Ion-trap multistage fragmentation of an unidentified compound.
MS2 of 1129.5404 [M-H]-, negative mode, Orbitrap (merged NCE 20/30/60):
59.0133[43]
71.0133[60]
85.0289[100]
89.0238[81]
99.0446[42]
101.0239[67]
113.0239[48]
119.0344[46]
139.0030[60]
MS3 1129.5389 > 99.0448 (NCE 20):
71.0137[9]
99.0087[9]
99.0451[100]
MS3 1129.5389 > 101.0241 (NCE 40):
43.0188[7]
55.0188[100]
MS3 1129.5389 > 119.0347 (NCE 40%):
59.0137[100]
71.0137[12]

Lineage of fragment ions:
C55H85O24- -(C50H78O22)-> C5H7O2-
C55H85O24- -(C51H80O21)-> C4H5O3-
C55H85O24- -(C51H78O20)-> C4H7O4-
formula	C55H86O24
np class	Terpenoids / Triterpenoids
smiles	CC=C(C)C(=O)OC1C(O)C2(COC(C)=O)C(O)CC3(C)C(=CCC4C5(C)CCC(OC6OC(C(=O)O)C(OC7OC(CO)C(O)C(O)C7O)C(O)C6OC6OC(CO)C(O)C(O)C6O)C(C)(CO)C5CCC43C)C2CC1(C)C
